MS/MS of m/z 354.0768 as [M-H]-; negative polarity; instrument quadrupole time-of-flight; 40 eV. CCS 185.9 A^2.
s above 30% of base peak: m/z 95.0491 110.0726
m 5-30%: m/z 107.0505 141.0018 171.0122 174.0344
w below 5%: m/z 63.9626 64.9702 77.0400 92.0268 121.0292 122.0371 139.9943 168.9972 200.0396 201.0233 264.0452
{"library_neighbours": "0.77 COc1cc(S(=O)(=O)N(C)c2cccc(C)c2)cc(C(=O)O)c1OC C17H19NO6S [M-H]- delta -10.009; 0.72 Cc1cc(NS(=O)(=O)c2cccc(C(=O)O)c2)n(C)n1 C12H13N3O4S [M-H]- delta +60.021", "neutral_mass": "355.0838", "formula": "C14H17N3O6S", "precursor_ion": "C14H16N3O6S-", "fragments": "174.0344 C5H8N3O2S-, 171.0122 C7H7O3S-, 110.0726 C5H8N3-", "rdbe": "8", "smiles": "COc1c(OC)cc(S(=O)(=O)N(C)c2ccn(C)n2)cc1C(=O)O"}
